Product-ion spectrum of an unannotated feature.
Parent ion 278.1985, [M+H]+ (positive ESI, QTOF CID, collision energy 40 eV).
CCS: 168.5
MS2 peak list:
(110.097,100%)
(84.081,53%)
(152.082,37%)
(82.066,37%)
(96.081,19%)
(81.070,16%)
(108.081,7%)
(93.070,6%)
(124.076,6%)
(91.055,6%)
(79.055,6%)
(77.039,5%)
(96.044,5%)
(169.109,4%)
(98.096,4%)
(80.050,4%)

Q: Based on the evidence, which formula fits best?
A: C14H23N5O
Q: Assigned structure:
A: CCc1c(C(=O)NC2CCNC23CCC3)nnn1CC
